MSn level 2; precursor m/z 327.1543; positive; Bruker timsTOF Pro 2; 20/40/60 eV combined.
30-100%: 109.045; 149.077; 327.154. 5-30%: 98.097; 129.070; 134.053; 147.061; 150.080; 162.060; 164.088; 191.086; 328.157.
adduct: [M+H]+
formula: C16H23FN2O2S
groups: sulfonamide; benzene ring; pyrrolidine; aryl fluoride
smiles: O=S(=O)(N1CCCCCC1)N1CCCC1c1ccc(F)cc1
